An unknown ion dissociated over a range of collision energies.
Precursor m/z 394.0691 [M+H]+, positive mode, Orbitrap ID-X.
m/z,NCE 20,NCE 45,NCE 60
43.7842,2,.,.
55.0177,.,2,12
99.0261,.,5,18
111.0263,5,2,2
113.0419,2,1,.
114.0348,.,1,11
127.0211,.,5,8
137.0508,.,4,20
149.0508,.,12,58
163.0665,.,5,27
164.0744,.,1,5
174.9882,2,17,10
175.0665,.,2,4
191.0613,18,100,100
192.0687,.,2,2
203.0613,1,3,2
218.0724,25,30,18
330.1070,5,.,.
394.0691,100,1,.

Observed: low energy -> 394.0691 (C17H17FN3O3S2+) base peak; high energy -> 191.0613 (C10H8FN2O+) base peak.
{"fragments": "218.0724 C11H9FN3O+; 191.0613 C10H8FN2O+; 174.9882 C6H7O2S2+; 163.0665 C9H8FN2+; 149.0508 C8H6FN2+; 137.0508 C7H6FN2+; 99.0261 C5H7S+", "formula": "C17H16FN3O3S2", "smiles": "CCc1ccc(S(=O)(=O)N2CCc3nc4ccc(F)cn4c(=O)c3C2)s1"}
